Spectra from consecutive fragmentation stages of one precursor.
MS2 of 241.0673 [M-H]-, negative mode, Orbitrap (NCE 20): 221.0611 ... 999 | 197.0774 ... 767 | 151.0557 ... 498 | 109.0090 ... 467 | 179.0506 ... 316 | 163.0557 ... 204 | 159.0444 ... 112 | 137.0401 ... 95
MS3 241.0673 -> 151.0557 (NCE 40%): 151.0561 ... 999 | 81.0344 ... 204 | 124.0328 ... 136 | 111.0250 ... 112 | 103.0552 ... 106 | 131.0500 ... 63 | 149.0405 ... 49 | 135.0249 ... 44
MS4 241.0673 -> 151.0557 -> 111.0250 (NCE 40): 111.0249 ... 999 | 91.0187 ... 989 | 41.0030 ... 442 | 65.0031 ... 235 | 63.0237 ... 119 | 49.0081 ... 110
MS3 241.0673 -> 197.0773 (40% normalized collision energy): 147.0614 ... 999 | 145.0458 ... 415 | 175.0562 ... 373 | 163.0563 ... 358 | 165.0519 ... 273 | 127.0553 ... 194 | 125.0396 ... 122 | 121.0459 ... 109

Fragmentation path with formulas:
C12H11F2O3- -(CO2)-> C11H11F2O-
Formula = C12H12F2O3
Smiles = O=C(O)C1(c2ccc(F)cc2F)CCOCC1
